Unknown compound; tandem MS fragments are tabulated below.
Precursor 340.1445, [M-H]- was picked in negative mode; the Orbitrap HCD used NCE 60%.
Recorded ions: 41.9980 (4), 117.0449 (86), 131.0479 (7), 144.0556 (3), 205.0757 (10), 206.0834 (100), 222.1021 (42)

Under [M-H]-, neutral M equals 340.1445 + 1.0073 = 341.1518 Da.
20 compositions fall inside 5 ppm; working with C22H19N3O (-3.0 ppm; RDBE 15).
Given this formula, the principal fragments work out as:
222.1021 C14H12N3-, loss of C8H6O
206.0834 C14H10N2-, loss of C8H8NO
205.0757 C14H9N2-, loss of C8H9NO
117.0449 C7H5N2-, loss of C15H13NO
41.9980 CNO-, loss of C21H18N2; cyanate
Identified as O=C(Cc1ccccc1)NC(c1ccccc1)c1nc2ccccc2[nH]1 (molecular formula C22H19N3O).
Note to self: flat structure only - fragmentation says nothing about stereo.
